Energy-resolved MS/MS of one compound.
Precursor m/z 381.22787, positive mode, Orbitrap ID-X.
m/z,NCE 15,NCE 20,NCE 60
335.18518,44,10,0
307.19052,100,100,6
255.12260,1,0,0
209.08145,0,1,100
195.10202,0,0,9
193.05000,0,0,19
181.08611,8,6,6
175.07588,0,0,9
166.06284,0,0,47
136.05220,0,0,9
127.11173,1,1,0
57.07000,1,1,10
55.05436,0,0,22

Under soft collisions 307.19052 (C18H27O4+) leads; under hard collisions 209.08145 (C11H13O4+) leads.
- Adduct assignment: [M+H]+
- Write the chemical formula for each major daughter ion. 335.18518 C19H27O5+; 307.19052 C18H27O4+; 209.08145 C11H13O4+; 193.05000 C10H9O4+; 166.06284 C9H10O3+; 57.07000 C4H9+; 55.05436 C4H7+
- Formula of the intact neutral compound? C21H32O6
- Assigned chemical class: Carbonyl compounds
- Propose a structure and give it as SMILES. CCCCCCCC(=O)c1cc(OC)c(OC)c(OC)c1CC(=O)OCC
